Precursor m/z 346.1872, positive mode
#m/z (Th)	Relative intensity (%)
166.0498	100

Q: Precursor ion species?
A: [M+H]+
Q: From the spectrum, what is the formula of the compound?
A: C17H23N5O3
Q: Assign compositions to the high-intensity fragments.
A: 166.0498 C8H8NO3+
Q: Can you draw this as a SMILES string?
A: CCc1nc(C2CCN(C(=O)c3ccc(OC)nc3OC)CC2)n[nH]1
Q: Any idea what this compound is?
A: 3-[4-(5-ETHYL-4H-1,2,4-TRIAZOL-3-YL)PIPERIDINE-1-CARBONYL]-2,6-DIMETHOXYPYRIDINE
Q: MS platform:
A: Orbitrap ID-X
Q: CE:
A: 30% (normalized)
